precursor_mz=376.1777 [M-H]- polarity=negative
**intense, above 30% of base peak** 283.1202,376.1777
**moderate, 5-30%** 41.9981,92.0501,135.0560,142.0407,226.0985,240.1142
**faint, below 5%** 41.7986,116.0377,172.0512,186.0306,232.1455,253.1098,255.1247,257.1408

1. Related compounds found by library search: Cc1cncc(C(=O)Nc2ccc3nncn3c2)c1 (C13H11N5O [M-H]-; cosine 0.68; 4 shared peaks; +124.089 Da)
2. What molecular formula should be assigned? C21H23N5O2
3. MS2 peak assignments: 240.1142 C14H14N3O-, 142.0407 C8H4N3-, 92.0501 C6H6N-
4. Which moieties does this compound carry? amide, benzene ring, piperidine, imidazole
5. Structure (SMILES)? N1(C(=O)c2ccc3nc[nH]c3c2)CCC(Cn2nc3c(cc2=O)CCC3)CC1
6. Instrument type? Orbitrap ID-X
7. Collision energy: stepped or merged NCE 20/60
